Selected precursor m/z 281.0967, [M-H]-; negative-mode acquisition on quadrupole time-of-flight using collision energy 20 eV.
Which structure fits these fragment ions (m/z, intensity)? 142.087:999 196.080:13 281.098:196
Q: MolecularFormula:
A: C13H18N2O3S
Q: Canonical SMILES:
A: Cc1nc(CC(=O)N2CCC(C(=O)O)CC2C)cs1
